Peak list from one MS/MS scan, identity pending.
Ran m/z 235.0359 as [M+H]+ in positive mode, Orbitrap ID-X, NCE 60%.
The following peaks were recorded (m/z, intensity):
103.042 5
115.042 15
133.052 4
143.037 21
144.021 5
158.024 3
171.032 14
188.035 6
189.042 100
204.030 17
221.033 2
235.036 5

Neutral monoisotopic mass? 234.0277. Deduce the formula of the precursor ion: C10H7N2O5+. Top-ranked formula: C10H6N2O5. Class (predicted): Quinolines and derivatives / Quinoline carboxylic acids. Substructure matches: carboxylic acid, nitro, benzene ring, pyridine. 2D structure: c1ccc2c(=O)c(C(=O)O)c[nH]c2c1[N+](=O)[O-].
